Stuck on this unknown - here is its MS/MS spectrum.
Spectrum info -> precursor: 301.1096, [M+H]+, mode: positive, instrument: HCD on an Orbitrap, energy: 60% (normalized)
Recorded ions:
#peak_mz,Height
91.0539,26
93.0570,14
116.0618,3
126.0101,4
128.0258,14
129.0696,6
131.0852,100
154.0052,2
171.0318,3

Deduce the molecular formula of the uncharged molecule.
C17H17ClN2O
Functional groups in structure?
urea; benzene ring; aryl chloride
Which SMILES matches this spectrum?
O=C(Nc1ccc(Cl)cc1)NC1CCCc2ccccc21
